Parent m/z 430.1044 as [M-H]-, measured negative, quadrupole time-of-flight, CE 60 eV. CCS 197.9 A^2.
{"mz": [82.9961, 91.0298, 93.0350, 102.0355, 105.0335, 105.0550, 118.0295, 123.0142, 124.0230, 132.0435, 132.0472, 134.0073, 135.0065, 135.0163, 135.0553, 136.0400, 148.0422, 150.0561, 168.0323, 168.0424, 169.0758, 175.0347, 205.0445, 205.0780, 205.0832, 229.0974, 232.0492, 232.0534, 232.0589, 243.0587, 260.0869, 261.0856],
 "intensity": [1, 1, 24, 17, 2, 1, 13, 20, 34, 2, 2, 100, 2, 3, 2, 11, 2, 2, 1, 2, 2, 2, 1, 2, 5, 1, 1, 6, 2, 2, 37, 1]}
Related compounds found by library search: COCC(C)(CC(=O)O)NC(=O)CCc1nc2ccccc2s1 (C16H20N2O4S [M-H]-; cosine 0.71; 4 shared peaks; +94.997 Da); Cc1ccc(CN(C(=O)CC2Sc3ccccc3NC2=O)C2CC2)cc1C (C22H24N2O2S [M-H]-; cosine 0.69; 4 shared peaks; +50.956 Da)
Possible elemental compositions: C21H19F2N3O3S (+0.4 ppm), C14H27FN3O5PS2 (+0.7 ppm), C13H15F6N7O3 (-5.5 ppm), C22H17F4N3S (+8.7 ppm); 239 CHNOPSFCl formulas within 10 ppm
Provide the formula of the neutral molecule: C21H19F2N3O3S
Identify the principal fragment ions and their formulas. 136.0400 C7H6NO2-; 134.0073 C7H4NS-; 118.0295 C7H4NO-; 93.0350 C6H5O-
What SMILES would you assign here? O=C(NCC(=O)N1CCCC1c1nc2ccccc2s1)c1ccccc1OC(F)F
